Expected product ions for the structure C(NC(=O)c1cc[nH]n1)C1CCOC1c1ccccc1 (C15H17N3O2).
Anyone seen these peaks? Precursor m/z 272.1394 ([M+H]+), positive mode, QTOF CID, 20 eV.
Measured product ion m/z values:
MZ:95.0245, rel:90
MZ:112.0512, rel:9
MZ:117.0705, rel:2
MZ:124.0514, rel:100
MZ:128.0626, rel:2
MZ:143.0864, rel:24
MZ:161.0970, rel:5
